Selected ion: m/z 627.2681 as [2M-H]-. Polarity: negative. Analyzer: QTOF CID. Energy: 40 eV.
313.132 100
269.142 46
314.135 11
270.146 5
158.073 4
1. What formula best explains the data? C16H18N4O3
2. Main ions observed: 313.132 C16H17N4O3-, 269.142 C15H17N4O-, 158.073 C9H8N3-
3. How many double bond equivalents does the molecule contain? 10
4. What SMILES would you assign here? c1(-n2cncn2)ccc(C(=O)N2CCCC(C(=O)O)C2)c(C)c1
